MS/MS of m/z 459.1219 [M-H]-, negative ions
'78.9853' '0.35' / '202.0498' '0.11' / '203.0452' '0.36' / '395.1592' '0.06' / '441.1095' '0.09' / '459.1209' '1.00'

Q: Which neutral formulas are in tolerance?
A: C14H28N4O9S2 (-1.3 ppm), C34H20S (+1.3 ppm), C22H24N2O7S (-2.7 ppm), C25H20N2O7 (+4.6 ppm); 174 CHNOPSFCl formulas within 5 ppm
Q: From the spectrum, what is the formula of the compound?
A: C22H24N2O7S
Q: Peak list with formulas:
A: 203.0452 C10H7N2O3-, 202.0498 C11H8NO3-, 78.9853 CH3O2S-
Q: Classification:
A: Isoindoles and derivatives / Isoindolines
Q: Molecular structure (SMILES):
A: CCOc1cc(C(CS(C)(=O)=O)N2C(=O)c3cccc(NC(C)=O)c3C2=O)ccc1OC
Q: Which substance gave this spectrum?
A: Apremilast
Q: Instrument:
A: Orbitrap ID-X
Q: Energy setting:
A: NCE 20%
